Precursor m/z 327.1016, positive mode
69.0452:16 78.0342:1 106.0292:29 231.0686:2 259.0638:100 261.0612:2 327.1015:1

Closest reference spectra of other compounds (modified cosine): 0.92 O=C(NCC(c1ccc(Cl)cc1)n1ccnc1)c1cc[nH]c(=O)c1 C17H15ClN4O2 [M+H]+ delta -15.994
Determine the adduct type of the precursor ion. [M+H]+
Formulas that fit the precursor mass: C17H15ClN4O (+2.7 ppm), C12H15FN6O2S (-5.5 ppm), C11H20Cl2N4O3 (+9.4 ppm); 76 CHNOPSFCl formulas within 10 ppm
Which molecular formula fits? C17H15ClN4O
Key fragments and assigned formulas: 259.0638 C14H12ClN2O+, 106.0292 C6H4NO+, 69.0452 C3H5N2+
Molecular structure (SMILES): O=C(NCC(c1ccc(Cl)cc1)n1ccnc1)c1ccncc1
Instrument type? Bruker timsTOF Pro 2
CE: 20 eV
CCS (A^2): 182.2
